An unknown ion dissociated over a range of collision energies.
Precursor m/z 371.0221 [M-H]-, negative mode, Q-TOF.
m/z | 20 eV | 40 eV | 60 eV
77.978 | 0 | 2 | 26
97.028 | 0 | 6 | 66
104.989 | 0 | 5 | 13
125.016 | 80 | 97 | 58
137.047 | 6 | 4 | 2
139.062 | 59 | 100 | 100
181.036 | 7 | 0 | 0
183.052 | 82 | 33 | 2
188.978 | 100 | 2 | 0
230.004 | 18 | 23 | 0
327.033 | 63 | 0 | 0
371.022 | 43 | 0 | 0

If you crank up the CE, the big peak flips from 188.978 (C7H6ClO2S-) to 139.062 (C5H7N4O-).
- Which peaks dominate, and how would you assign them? 327.033 C12H12ClN4O3S-; 230.004 C9H9ClNO2S-; 188.978 C7H6ClO2S-; 183.052 C6H7N4O3-; 139.062 C5H7N4O-; 125.016 C7H6Cl-; 77.978 CH2O2S-
- Chemical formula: C13H13ClN4O5S
- Resolved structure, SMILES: O=C(O)C1Cn2c(n[nH]c2=O)CN1S(=O)(=O)Cc1ccccc1Cl
